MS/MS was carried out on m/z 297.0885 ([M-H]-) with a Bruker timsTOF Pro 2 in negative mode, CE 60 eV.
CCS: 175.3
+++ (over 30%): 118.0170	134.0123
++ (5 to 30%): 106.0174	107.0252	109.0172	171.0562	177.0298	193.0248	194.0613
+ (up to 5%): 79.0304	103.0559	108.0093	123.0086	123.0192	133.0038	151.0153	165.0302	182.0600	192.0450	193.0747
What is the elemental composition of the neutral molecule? C16H14N2O4. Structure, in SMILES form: C=Cc1ccc(C(=O)Nc2cc(C(=O)OC)c[nH]c2=O)cc1.
